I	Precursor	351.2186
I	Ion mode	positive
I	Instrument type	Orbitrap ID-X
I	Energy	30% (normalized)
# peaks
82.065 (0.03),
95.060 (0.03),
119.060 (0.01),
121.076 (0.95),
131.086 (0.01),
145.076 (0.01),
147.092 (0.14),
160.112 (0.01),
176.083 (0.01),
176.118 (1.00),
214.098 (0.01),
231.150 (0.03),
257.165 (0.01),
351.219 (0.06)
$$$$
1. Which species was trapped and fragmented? [M+H]+
2. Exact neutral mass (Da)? 350.2107
3. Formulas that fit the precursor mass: C21H26N4O (+1.9 ppm), C13H30N6O3S (+3.8 ppm), C17H34O5S (-3.9 ppm), C15H28F2N4O3 (-4.6 ppm); 14 CHNOPSFCl formulas within 5 ppm
4. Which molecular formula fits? C21H26N4O
5. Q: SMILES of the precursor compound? O=C(CN1CCN(c2ccccn2)CC1)N1CC(Cc2ccccc2)C1
